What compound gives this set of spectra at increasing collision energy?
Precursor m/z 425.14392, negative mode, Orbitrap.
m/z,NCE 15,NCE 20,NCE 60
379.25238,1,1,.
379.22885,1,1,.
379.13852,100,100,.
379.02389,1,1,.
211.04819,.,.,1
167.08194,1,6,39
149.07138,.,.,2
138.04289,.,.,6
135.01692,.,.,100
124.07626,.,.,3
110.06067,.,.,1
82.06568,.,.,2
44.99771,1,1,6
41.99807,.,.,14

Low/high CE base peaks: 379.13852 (C18H18F3N4O2-) / 135.01692 (C4H2F3N2-).
Question: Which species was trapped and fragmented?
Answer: [M+HCOO]-
Question: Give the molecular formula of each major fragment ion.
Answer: 379.13852 C18H18F3N4O2-, 167.08194 C8H11N2O2-, 135.01692 C4H2F3N2-, 41.99807 CNO-
Question: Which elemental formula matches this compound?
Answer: C18H19F3N4O2
Question: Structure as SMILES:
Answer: CNC(=O)C1(NC(=O)c2cccc(-n3nccc3C(F)(F)F)c2)CCCC1
